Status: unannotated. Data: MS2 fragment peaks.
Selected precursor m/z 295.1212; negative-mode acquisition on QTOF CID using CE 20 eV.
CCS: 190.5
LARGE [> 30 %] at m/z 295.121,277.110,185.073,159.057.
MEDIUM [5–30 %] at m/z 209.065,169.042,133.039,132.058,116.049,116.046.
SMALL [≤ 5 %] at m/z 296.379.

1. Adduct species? [M-H]-
2. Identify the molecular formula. C16H16N4O2
3. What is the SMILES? Cc1cc(C#N)ccc1C(=O)NC1CC(O)C1n1cccn1
4. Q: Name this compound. 4-cyano-N-[(1S,2R,3R)-3-hydroxy-2-(1H-pyrazol-1-yl)cyclobutyl]-2-methylbenzamide
